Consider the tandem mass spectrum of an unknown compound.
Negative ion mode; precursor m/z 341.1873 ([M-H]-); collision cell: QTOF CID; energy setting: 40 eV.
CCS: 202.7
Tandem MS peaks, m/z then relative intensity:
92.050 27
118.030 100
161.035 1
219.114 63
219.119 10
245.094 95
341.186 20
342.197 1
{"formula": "C20H26N2O3", "groups": "amide; benzene ring", "smiles": "O=C(CC1=CCCCC1)Nc1ccc(C(=O)NC2CCOCC2)cc1"}
